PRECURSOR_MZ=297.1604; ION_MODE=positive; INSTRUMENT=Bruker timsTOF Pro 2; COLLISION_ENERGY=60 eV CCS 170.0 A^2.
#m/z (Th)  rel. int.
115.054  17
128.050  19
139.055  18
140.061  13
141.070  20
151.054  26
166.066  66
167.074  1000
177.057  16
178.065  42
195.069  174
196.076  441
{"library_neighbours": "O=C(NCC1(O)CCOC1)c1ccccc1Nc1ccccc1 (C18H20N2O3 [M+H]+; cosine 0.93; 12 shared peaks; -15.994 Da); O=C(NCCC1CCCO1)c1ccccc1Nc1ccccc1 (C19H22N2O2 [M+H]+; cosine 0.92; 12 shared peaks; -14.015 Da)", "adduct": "[M+H]+", "formula": "C18H20N2O2", "precursor_ion": "C18H21N2O2+", "rdbe": "10", "smiles": "N(CC1CCCO1)C(=O)c1ccccc1Nc1ccccc1", "name": "N-[(oxolan-2-yl)methyl]-2-(phenylamino)benzamide"}
